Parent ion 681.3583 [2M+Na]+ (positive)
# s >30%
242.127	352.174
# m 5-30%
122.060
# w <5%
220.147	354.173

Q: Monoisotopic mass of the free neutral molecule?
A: 329.1852
Q: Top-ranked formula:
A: C17H23N5O2
Q: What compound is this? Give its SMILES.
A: Cc1cc(C)c(C(=O)N2CCN(C)C(c3nc(C4CC4)no3)C2)[nH]1
Q: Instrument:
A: Bruker timsTOF Pro 2
Q: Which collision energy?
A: 20/40/60 eV combined
Q: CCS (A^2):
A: 247.7
